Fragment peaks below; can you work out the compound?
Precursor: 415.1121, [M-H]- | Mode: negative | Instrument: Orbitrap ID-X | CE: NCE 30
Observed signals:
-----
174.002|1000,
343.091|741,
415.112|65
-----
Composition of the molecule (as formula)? C21H21FN2O4S. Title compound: Ramatroban. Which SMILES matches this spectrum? c1cc(S(=O)(=O)NC2CCc3c(c4ccccc4n3CCC(=O)O)C2)ccc1F.
